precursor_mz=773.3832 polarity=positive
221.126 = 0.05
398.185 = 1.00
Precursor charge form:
[2M+Na]+
Write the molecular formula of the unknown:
C20H26FN3O3
Detected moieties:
amide, urea, benzene ring, piperidine, morpholine, aryl fluoride
Compound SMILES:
O=C(NC1CCc2c(F)cccc21)N1CCC(C(=O)N2CCOCC2)CC1
Which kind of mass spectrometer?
Bruker timsTOF Pro 2
Which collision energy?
stepped 20/40/60 eV
CCS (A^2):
268.1
